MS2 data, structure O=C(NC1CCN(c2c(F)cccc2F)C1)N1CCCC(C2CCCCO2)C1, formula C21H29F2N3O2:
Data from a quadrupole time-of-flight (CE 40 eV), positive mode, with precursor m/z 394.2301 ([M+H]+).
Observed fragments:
151.1119 19 C10H15O+
168.1388 14 C10H18NO+
170.1544 64 C10H20NO+
178.1228 9 C11H16NO+
182.0779 53 C10H10F2N+
196.1335 17 C11H18NO2+
197.0526 10 C9H7F2N2O+
225.0837 100 C11H11F2N2O+
